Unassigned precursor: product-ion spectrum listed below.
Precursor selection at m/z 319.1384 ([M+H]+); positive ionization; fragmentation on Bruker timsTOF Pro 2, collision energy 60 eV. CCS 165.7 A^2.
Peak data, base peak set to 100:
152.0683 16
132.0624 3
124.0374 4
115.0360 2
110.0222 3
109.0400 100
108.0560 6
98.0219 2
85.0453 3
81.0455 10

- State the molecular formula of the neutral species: C13H17F3N4O2
- Compound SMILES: CC(=O)N1CC(NC(=O)c2cn(C)cn2)CCC1C(F)(F)F
